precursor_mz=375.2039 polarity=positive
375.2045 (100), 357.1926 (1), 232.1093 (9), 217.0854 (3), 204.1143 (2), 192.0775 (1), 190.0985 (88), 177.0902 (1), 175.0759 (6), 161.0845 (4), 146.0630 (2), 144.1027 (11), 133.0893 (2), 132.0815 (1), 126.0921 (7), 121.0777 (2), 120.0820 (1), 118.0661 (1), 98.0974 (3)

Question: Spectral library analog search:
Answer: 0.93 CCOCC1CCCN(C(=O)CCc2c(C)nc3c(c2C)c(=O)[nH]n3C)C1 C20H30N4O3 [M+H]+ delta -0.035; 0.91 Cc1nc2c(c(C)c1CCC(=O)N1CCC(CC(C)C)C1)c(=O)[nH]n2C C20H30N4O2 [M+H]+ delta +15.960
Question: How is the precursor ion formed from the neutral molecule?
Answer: [M+H]+
Question: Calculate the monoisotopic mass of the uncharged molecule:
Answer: 374.1954
Question: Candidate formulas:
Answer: C18H34Cl2F2O (+3.1 ppm), C19H26N4O4 (+3.3 ppm), C17H34ClF2O2P (+3.5 ppm), C19H29ClF2N2O (+8.0 ppm); 62 CHNOPSFCl formulas within 10 ppm
Question: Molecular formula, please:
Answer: C19H26N4O4
Question: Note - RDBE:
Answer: 9
Question: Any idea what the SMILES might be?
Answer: Cc1nc2c(c(C)c1CCC(=O)N1CCCC(C(=O)O)C1C)c(=O)[nH]n2C
Question: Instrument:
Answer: Bruker timsTOF Pro 2
Question: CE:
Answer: stepped 20/40/60 eV
Question: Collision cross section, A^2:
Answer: 189.9
